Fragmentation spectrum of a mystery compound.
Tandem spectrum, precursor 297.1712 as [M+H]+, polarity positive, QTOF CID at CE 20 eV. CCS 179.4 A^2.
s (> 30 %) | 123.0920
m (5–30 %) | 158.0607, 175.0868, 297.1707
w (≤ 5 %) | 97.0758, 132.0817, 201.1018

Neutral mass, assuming [M+H]+: 297.1712 - 1.0073 = 296.1639 Da.
Mass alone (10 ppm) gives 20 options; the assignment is C17H20N4O, error +0.7 ppm, RDBE 10.
Candidate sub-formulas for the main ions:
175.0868 C10H11N2O+, loss of C7H10N2
158.0607 C10H8NO+, loss of C7H13N3
123.0920 C7H11N2+, loss of C10H10N2O
Observed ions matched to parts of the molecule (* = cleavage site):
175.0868 *NC(=O)c1cn(C)c2ccccc12
158.0607 *C(=O)c1cn(C)c2ccccc12
123.0920 *C(C)c1cnn(C)c1C
We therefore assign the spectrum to N(C(=O)c1cn(C)c2ccccc12)C(C)c1cnn(C)c1C, a compound of formula C17H20N4O.
